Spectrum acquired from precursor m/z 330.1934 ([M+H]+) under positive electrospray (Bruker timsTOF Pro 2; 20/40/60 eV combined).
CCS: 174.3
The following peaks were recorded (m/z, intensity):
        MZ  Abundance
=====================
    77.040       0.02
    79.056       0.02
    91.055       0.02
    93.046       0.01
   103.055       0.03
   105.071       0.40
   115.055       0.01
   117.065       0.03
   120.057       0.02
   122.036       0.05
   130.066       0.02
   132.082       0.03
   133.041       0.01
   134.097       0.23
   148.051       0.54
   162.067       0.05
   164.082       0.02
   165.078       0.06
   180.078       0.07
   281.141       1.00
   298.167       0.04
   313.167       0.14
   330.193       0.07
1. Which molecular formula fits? C17H23N5O2
2. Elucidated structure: C1(CNCC(OC)c2ccccc2)CNc2c(C(N)=O)cnn2C1
3. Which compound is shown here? 6-{[(2-methoxy-2-phenylethyl)amino]methyl}-4H,5H,6H,7H-pyrazolo[1,5-a]pyrimidine-3-carboxamide
